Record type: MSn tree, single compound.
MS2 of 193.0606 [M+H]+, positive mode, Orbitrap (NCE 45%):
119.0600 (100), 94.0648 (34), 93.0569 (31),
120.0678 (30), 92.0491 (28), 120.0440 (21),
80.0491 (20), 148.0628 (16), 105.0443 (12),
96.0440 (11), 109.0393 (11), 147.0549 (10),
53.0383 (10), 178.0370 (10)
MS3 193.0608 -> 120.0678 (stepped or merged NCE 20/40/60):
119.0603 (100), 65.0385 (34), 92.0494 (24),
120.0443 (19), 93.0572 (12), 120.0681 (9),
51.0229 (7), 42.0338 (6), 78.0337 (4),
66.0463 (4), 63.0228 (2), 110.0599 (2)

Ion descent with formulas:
C9H9N2O3+ -(C2HO3)-> C7H8N2+
{"formula": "C9H8N2O3", "smiles": "Cn1cc(-c2ccc(C(=O)O)o2)cn1"}
